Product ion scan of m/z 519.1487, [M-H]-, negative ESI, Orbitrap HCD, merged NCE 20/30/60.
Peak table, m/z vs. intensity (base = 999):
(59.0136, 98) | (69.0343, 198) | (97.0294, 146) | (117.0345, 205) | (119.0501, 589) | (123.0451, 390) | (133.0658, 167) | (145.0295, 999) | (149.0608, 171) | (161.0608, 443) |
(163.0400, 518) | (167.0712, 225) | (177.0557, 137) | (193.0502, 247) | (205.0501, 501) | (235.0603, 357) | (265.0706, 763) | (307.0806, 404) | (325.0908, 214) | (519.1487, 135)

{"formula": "C25H28O12", "class": "Hydroxycinnamic acids and derivatives", "smiles": "C=C1C(O)CC2C(C(=O)O)=COC(OC3OC(COC(=O)C=Cc4ccc(O)cc4)C(O)C(O)C3O)C12"}
